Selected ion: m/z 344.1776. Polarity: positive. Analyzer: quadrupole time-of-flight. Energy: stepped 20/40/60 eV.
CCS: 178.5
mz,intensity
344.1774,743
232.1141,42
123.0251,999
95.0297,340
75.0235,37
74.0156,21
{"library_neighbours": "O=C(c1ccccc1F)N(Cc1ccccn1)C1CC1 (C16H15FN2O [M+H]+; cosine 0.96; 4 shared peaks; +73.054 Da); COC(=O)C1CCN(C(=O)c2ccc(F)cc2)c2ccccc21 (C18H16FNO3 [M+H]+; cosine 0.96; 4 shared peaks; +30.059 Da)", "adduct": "[M+H]+", "neutral_mass": "343.1696", "formula": "C19H22FN3O2", "smiles": "CC(C)c1noc(C23CCCC2CN(C(=O)c2ccc(F)cc2)C3)n1"}
